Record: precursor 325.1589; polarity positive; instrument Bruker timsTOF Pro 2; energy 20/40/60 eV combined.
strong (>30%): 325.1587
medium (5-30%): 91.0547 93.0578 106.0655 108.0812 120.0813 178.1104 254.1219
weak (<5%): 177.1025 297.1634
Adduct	[M+H]+
Neutral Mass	324.1508
Precursor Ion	C16H25N2O3S+
Fragments	297.1634 C15H25N2O2S+, 254.1219 C13H20NO2S+, 178.1104 C10H14N2O+, 120.0813 C8H10N+, 108.0812 C7H10N+, 106.0655 C7H8N+, 93.0578 C6H7N+, 91.0547 C7H7+
Neutral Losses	CO (carbon monoxide) to 297.1634
Diagnostic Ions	91.0547 = benzyl/tropylium
Formula	C16H24N2O3S
Rdbe	6
Groups	amide; sulfone; secondary amine; benzene ring
Smiles	CNCC(=O)Nc1cccc(CS(=O)(=O)C2CCCCC2)c1
